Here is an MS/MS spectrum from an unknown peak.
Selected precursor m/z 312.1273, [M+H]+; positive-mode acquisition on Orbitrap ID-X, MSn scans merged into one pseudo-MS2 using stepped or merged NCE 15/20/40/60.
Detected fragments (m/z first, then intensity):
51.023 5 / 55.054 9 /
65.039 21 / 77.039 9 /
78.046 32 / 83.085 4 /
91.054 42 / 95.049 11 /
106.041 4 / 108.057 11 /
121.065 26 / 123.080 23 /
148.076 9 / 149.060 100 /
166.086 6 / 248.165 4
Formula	C15H21NO4S
Smiles	COc1ccc(C(=O)NS(=O)(=O)C2CCCCC2)c(C)c1
